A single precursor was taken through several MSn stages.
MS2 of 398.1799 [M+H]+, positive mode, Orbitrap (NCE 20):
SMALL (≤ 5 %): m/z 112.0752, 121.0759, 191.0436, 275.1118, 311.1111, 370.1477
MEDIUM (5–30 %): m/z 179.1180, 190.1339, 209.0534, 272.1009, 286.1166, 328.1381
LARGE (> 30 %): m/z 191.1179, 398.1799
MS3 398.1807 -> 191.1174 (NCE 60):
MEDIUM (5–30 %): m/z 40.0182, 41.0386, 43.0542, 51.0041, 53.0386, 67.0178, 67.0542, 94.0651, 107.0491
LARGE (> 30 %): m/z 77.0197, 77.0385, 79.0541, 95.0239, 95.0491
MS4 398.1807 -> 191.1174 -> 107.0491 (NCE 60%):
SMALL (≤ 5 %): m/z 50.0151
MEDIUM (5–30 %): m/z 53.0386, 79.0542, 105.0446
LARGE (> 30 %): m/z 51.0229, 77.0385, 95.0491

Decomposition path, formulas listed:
C18H23F3N5O2+ -(C7H8F3N3O)-> C11H15N2O+ -(C4H8N2)-> C7H7O+
{"formula": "C18H22F3N5O2", "smiles": "CC(C)c1nnc(C23CCC2CCN3C(=O)c2ccn(CCC(F)(F)F)n2)o1"}
